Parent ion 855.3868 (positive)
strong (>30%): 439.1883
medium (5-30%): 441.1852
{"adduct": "[2M+Na]+", "neutral_mass": "416.1994", "formula": "C20H28N6O2S", "instrument": "Bruker timsTOF Pro 2", "collision_energy": "20 eV", "ccs": "291.5"}
